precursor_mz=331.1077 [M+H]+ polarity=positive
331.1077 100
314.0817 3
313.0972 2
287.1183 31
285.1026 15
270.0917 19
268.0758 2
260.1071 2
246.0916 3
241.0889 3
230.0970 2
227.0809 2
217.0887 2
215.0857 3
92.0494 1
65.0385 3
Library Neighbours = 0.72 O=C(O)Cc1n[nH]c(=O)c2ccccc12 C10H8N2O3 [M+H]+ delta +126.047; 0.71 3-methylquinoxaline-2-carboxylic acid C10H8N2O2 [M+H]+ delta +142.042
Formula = C20H14N2O3
Neutral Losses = H3N (ammonia) to 314.0817; CO2 (carbon dioxide) to 287.1183; CH2O2 (formic acid (or H2O + CO)) to 285.1026
Class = 1-benzopyrans
Name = Rhodamine 110
Smiles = c1cccc(C(=O)O)c1-c1c2ccc(=N)cc-2oc2cc(N)ccc12
Instrument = Orbitrap ID-X
Collision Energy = NCE 20/60/75 merged
